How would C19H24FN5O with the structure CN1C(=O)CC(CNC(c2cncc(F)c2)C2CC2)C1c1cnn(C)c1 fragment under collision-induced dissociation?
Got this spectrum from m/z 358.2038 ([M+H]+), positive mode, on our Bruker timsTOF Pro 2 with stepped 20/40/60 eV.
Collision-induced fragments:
108.038	25 [C7H5F+]
110.041	34 [C6H5FN+]
121.077	58
128.050	23
130.066	31
133.046	34 [C9H6F+]
135.049	728 [C8H6FN+]
148.056	540 [C9H7FN+]
149.065	84 [C9H8FN+]
150.072	999 [C9H9FN+]
179.099	30 [C10H12FN2+]
180.114	202 [C9H14N3O+]
209.140	30 [C10H17N4O+]
358.204	156 [C19H25FN5O+]
CCS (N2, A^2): 187.4
